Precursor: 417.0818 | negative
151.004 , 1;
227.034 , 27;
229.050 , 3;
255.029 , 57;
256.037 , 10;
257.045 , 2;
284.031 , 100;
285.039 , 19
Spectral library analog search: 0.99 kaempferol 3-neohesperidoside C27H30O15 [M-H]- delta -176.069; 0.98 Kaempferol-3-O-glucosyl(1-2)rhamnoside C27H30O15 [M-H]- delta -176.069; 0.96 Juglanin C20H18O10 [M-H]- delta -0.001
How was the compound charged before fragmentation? [M-H]-
Candidate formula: C20H18O10
Molecule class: Phenylpropanoids and polyketides > Flavonoids > Flavonoid glycosides
Classify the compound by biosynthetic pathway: Shikimates and Phenylpropanoids / Flavonoids
Groups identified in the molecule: phenol; alcohol; glycoside; benzene ring
Canonical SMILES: O=c1c(OC2OCC(O)C(O)C2O)c(-c2ccc(O)cc2)oc2cc(O)cc(O)c12
Source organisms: Rosa gallica, Rosa chinensis
Which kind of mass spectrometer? Orbitrap ID-X
Which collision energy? NCE 45
